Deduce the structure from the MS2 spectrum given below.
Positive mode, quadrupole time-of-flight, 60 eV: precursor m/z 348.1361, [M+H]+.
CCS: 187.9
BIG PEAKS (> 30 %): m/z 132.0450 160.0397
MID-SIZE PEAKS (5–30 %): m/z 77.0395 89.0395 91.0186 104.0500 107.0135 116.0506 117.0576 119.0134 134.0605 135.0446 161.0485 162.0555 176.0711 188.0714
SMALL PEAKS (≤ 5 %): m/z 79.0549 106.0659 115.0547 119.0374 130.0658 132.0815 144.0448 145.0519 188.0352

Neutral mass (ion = [M+H]+): 348.1361 - 1.0073 = 347.1288 Da.
Mass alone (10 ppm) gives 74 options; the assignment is C17H18FN3O4, error +2.0 ppm, RDBE 10.
Sub-formulas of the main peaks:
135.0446 C8H7O2+, loss of C9H12FN3O2
89.0395 C4H6FO+, loss of C13H13N3O3
For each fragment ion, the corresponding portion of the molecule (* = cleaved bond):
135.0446 *c1ccc2c(c1)OCCO2
Top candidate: (3-fluorocyclobutyl)methyl 1-(2,3-dihydro-1,4-benzodioxin-6-yl)-5-methyl-1H-1,2,3-triazole-4-carboxylate, C17H18FN3O4, SMILES Cc1c(C(=O)OCC2CC(F)C2)nnn1-c1ccc2c(c1)OCCO2
